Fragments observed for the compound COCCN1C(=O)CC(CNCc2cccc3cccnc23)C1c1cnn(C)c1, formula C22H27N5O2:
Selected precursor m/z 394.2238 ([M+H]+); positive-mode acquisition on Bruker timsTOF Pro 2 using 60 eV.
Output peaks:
[115.0547]=6
[116.0513]=3 [C8H6N+]
[141.0579]=6 [C10H7N+]
[142.0656]=100 [C10H8N+]
